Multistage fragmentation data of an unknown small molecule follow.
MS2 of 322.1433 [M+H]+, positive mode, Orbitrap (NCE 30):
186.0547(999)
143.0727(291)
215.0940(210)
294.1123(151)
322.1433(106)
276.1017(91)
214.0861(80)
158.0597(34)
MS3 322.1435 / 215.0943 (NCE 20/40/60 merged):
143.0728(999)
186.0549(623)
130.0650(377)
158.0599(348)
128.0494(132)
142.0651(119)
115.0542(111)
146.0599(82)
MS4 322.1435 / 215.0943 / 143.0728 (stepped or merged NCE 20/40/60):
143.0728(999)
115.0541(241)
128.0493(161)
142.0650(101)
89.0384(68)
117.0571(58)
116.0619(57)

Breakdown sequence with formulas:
C20H20NO3+, minus C7H7O gives C13H13NO2+, minus C3H4O2 gives C10H9N+
{"formula": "C20H19NO3", "smiles": "CCOC(=O)c1cc2ccccc2nc1COc1ccccc1C", "name": "ethyl 2-[(2-methylphenoxy)methyl]quinoline-3-carboxylate"}
